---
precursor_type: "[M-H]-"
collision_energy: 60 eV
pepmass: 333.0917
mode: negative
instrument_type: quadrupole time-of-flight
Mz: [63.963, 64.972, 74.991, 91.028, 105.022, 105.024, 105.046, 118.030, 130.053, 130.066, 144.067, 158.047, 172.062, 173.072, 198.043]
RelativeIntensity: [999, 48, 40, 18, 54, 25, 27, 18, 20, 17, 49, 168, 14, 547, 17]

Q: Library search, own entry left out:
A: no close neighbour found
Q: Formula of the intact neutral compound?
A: C16H18N2O4S
Q: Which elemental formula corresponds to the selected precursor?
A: C16H17N2O4S-
Q: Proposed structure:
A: O=C(CC1CCS(=O)(=O)C1)Nc1ccc2nc(C3CC3)oc2c1
Q: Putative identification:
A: N-(2-cyclopropyl-1,3-benzoxazol-6-yl)-2-(1,1-dioxo-1lambda6-thiolan-3-yl)acetamide
